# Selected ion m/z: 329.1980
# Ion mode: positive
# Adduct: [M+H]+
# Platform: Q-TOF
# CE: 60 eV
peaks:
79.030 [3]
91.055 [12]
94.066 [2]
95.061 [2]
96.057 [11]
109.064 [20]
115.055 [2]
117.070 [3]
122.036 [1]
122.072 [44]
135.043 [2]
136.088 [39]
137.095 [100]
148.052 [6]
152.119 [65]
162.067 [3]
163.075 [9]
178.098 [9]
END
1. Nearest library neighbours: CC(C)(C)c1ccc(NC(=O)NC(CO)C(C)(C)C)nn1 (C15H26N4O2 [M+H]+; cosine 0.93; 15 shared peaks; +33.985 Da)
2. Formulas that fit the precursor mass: C18H24N4O2 (+2.4 ppm), C14H29FO7 (+3.0 ppm), C12H29ClN4O4 (+9.1 ppm), C15H25F5N2 (-9.3 ppm); 30 CHNOPSFCl formulas within 10 ppm
3. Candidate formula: C18H24N4O2
4. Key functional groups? alcohol, urea, benzene ring
5. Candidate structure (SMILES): CC(C)(C)c1ccc(NC(=O)NC(CO)Cc2ccccc2)nn1
